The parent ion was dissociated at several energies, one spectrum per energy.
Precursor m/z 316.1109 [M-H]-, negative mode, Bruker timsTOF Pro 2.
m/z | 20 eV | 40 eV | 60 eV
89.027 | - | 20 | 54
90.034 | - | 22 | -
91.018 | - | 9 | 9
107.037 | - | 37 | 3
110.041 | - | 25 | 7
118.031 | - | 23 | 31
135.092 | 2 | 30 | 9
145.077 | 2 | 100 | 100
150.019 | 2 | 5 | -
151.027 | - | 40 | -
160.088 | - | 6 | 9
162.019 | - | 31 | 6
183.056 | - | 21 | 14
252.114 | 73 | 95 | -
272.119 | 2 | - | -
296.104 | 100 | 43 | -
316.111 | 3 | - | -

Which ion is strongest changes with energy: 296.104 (C16H14N3O3-) at the low end, 145.077 (C9H9N2-) at the high end.
fragments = 296.104 C16H14N3O3-; 252.114 C15H14N3O-; 162.019 C8H4NO3-; 145.077 C9H9N2-; 135.092 C8H11N2-; 110.041 C6H5FN-; 107.037 C6H5NO-; 90.034 C6H4N-
formula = C16H16FN3O3
smiles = c1(F)ccc(C(=O)O)cc1NC(=O)c1cnc(C)nc1C(C)C
